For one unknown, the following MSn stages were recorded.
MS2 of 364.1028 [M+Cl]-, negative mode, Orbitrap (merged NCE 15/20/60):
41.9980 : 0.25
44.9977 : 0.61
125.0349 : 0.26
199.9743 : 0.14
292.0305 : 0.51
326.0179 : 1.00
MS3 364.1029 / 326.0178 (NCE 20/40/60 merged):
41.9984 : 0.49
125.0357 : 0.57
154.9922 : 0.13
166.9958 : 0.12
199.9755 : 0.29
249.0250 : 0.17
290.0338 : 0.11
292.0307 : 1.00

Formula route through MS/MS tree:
C18H17ClF2N3O-, minus H10N2 gives C18H7ClF2NO-
{"formula": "C18H17F2N3O", "smiles": "CC(C)n1nc(CNC(=O)c2ccc(F)c(F)c2)c2ccccc21", "name": "3,4-DIFLUORO-N-{[1-(PROPAN-2-YL)-1H-INDAZOL-3-YL]METHYL}BENZAMIDE"}
